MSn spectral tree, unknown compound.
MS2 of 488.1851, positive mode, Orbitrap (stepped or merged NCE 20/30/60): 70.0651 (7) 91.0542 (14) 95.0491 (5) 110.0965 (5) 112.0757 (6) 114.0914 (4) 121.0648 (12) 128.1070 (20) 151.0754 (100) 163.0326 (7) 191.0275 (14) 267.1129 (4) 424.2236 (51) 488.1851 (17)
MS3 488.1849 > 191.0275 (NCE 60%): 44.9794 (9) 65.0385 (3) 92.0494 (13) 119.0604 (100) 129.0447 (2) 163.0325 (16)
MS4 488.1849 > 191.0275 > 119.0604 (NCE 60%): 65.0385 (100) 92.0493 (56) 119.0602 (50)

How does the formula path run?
C24H30N3O6S+ -(C15H23NO5)-> C9H7N2OS+ -(C2OS)-> C7H7N2+
ADDUCT: [M+H]+
FORMULA: C24H29N3O6S
SMILES: COc1cc(CS(=O)(=O)c2nc3ccccc3n2CC(=O)N2CC(C)OC(C)C2)cc(OC)c1
